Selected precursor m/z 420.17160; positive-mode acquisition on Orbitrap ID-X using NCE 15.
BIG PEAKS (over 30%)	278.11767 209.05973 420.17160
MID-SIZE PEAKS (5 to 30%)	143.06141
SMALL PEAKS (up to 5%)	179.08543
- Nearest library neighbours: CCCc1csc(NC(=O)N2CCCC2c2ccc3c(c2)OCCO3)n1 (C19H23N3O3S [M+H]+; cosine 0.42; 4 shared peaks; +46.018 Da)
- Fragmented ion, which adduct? [M+H]+
- State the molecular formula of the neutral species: C24H22FN3O3
- Structure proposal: CCc1ncnc(OC2CCN(C(=O)c3ccccc3C(=O)c3ccccc3)C2)c1F
